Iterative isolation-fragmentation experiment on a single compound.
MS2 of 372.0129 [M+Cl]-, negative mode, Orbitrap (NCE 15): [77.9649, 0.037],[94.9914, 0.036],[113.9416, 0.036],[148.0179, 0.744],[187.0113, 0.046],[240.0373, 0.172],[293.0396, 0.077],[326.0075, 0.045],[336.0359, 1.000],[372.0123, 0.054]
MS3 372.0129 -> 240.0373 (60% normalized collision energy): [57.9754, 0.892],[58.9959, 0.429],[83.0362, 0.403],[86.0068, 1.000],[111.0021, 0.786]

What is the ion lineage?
C8H15ClN7O2S3- -(ClH5N2O2S)-> C8H10N5S2-
formula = C8H15N7O2S3
name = famotidine
smiles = NC(N)=Nc1nc(CSCCC(N)=NS(N)(=O)=O)cs1
